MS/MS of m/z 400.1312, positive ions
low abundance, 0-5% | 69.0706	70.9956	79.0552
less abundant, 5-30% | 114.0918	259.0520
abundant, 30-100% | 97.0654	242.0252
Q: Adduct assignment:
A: [M+H]+
Q: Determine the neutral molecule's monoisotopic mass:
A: 399.1228
Q: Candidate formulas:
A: C10H22ClF4N7OS (+2.0 ppm), C18H20F3N3O2S (+2.7 ppm), C25H18FNO3 (-7.9 ppm); 156 CHNOPSFCl formulas within 10 ppm
Q: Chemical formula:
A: C18H20F3N3O2S
Q: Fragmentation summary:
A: 259.0520 C11H10F3N2S+, 242.0252 C11H7F3NS+, 114.0918 C6H12NO+, 97.0654 C6H9O+, 69.0706 C5H9+
Q: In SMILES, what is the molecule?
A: NC(C(=O)NCc1csc(-c2ccc(C(F)(F)F)cc2)n1)C1CCCCO1
Q: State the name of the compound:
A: 2-amino-2-(oxan-2-yl)-N-({2-[4-(trifluoromethyl)phenyl]-1,3-thiazol-4-yl}methyl)acetamide
Q: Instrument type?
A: Bruker timsTOF Pro 2
Q: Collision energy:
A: 40 eV
Q: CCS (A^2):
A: 191.7
